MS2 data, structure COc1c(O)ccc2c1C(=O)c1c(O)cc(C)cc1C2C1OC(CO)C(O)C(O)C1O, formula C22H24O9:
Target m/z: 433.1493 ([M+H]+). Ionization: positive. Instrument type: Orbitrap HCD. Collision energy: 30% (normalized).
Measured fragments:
69.034 3% C4H5O+
85.028 14% C4H5O2+
97.029 4% C5H5O2+
127.039 5% C6H7O3+
145.050 2% C6H9O4+
256.073 100% C15H12O4+
271.097 55% C16H15O4+
403.103 7% C20H19O9+
418.127 2% C21H22O9+
433.149 6% C22H25O9+
